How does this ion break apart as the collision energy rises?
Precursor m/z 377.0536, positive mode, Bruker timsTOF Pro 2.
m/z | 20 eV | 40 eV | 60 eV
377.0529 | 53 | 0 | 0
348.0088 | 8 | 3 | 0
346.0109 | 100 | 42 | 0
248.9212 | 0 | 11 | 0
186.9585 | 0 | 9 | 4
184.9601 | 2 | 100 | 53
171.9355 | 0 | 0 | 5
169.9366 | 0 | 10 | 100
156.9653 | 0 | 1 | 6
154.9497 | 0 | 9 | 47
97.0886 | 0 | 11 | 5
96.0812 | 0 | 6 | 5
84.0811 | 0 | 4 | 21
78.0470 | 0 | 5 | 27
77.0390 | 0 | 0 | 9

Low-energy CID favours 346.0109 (C13H17BrNO3S+), whereas high-energy CID favours 169.9366 (C6H3BrO+).
Which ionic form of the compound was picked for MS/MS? [M+H]+. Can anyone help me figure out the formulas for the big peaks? 346.0109 C13H17BrNO3S+, 248.9212 C7H6BrO3S+, 184.9601 C7H6BrO+, 169.9366 C6H3BrO+, 154.9497 C6H4Br+, 97.0886 C6H11N+, 84.0811 C5H10N+, 78.0470 C6H6+. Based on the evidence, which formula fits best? C14H21BrN2O3S. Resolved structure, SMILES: C(NC)C1CCN(S(=O)(=O)c2cc(OC)ccc2Br)CC1.
